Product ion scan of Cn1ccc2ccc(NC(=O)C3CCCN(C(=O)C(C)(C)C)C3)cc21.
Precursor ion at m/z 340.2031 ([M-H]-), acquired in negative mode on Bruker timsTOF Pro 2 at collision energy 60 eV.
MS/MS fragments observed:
strong (>30%): 99.082 [C6H11O-] 126.093 [C7H12NO-] 130.054 [C8H6N2-]
medium (5-30%): 100.076 [C5H10NO-] 101.061 145.077 [C9H9N2-]
weak (<5%): 181.075 [C12H9N2-]
